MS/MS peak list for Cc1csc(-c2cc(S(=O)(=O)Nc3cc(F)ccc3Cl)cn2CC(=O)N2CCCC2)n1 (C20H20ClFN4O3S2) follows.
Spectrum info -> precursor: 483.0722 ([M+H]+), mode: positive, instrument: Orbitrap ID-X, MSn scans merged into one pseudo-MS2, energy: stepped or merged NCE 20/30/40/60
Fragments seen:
149.029 7
176.040 100
179.027 8
274.101 13
285.000 7
356.073 19
384.004 29
411.998 74
